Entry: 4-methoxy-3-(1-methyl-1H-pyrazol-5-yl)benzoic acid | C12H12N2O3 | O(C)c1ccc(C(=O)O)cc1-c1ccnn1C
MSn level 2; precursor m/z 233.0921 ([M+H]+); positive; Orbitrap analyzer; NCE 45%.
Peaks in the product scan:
S [>30%] at m/z 190.0497 217.0606 218.0685.
M [5-30%] at m/z 145.0761 146.0599 146.0837 147.0678 172.0632 173.0710 174.0787 175.0389 199.0501 201.0421 201.0657 202.0498 233.0919.
